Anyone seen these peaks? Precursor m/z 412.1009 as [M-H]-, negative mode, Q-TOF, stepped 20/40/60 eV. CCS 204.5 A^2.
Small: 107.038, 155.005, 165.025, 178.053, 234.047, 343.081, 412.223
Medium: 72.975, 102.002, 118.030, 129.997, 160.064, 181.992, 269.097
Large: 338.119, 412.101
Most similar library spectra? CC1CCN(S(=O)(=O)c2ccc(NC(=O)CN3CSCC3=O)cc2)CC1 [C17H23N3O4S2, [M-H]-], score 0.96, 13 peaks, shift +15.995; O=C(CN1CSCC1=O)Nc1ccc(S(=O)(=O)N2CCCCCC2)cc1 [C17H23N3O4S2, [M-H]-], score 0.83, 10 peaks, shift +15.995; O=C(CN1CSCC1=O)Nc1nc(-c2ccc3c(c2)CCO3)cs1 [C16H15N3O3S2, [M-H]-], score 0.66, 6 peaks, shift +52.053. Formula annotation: C17H23N3O5S2. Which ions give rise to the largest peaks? 338.119 C15H20N3O4S-, 269.097 C12H17N2O3S-, 181.992 C7H4NO3S-, 160.064 C9H8N2O-, 129.997 C4H4NO2S-, 118.030 C7H4NO-, 102.002 C3H4NOS-, 72.975 C2HOS-. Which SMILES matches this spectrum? CC1CN(S(=O)(=O)c2ccc(NC(=O)CN3CSCC3=O)cc2)CC(C)O1.
